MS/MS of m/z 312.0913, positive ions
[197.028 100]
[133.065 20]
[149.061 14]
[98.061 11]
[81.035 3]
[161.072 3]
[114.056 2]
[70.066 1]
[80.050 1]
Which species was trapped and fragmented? [M+H]+. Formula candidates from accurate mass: C14H17NO5S (+4.1 ppm), C13H20Cl2FNO2 (-4.8 ppm), C7H17F3N3O5P (-5.7 ppm), C8H15F5N3O2P (+5.8 ppm), C11H13N5O6 (-8.2 ppm); 52 CHNOPSFCl formulas within 10 ppm. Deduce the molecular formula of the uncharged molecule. C14H17NO5S. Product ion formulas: 197.028 C9H9O3S+, 133.065 C9H9O+, 98.061 C5H8NO+, 81.035 C5H5O+. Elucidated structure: CC1Cc2cc(S(=O)(=O)NC3CC(C(=O)O)C3)ccc2O1. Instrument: Bruker timsTOF Pro 2. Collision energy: 20 eV. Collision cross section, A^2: 247.7.
